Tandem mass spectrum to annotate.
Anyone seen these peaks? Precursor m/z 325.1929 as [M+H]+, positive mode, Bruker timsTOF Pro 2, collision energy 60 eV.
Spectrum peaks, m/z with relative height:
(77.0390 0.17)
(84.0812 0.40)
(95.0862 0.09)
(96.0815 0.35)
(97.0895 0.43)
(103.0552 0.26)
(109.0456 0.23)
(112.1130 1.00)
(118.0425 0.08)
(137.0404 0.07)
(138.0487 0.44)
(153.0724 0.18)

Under [M+H]+, neutral M equals 325.1929 - 1.0073 = 324.1856 Da.
My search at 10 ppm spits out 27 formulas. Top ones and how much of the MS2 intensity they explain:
C17H25FN2O3 +2.2 ppm, 100%
C15H22F2N6 -5.5 ppm, 91%
C20H24N2O2 +5.7 ppm, 94%
Peak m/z 109.0456 is consistent with C7H6F+, a subformula of C17H25FN2O3 but not of C20H24N2O2.
Formula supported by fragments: C17H25FN2O3, +2.2 ppm, RDBE 6.
Annotated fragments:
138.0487 C8H7FO+, loss of C9H19N2O2
112.1130 C7H14N+, loss of C10H12FNO3
97.0895 C6H11N+, loss of C11H15FNO3
96.0815 C6H10N+, loss of C11H16FNO3
84.0812 C5H10N+, loss of C12H16FNO3
Verdict: COc1cc(C(C)NC(=O)N2CCCC2C(C)(C)O)ccc1F (formula C17H25FN2O3).
